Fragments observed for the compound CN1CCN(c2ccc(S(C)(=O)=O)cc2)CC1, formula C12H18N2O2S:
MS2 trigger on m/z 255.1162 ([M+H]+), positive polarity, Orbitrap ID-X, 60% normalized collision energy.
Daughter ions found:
- TALL (30-100%): 58.065, 118.065, 119.073
- MEDIUM (5-30%): 42.034, 56.049, 70.065, 91.054, 105.057, 132.081, 151.063, 182.027, 198.058
